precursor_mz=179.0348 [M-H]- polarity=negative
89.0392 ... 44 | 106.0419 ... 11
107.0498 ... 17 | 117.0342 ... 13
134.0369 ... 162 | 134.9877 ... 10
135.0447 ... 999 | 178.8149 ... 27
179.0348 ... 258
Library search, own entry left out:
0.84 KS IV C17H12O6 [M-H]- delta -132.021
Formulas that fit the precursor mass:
C7H10F2OS (+0.2 ppm), C9H8O4 (-1.0 ppm), C4H9ClN4O2 (+3.7 ppm)
Top-ranked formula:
C9H8O4
Double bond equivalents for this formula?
6
What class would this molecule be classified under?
Cinnamic acids and derivatives / Hydroxycinnamic acids and derivatives
Biosynthetic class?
Shikimates and Phenylpropanoids; Phenylpropanoids (C6-C3)
Structure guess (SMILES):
O=C(O)C=Cc1ccc(O)c(O)c1
Best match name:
caffeic acid
Instrument:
Orbitrap ID-X
CE:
stepped or merged NCE 20/30/60
